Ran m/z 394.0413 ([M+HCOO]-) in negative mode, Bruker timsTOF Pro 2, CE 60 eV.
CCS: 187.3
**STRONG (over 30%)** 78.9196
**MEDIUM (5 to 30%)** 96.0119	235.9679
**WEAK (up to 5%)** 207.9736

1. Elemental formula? C15H16BrN3O2
2. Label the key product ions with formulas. 78.9196 Br-
3. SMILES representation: Cc1cc(CNC(=O)NC2CCc3c(Br)cccc32)on1
